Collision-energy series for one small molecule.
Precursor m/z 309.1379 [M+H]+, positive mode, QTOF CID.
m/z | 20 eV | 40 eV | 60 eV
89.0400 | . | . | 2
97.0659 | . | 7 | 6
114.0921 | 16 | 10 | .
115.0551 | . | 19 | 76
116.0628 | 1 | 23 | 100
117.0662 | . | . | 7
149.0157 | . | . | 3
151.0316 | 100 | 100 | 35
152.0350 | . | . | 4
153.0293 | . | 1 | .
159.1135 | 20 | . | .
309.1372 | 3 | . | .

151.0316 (C9H8Cl+) is most intense at low collision energy but is overtaken by 116.0628 (C9H8+) at high collision energy.
fragments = 159.1135 C7H15N2O2+; 151.0316 C9H8Cl+; 116.0628 C9H8+; 115.0551 C9H7+; 114.0921 C6H12NO+
formula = C16H21ClN2O2
smiles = NC(C(=O)NC1CCc2cc(Cl)ccc21)C1CCOCC1
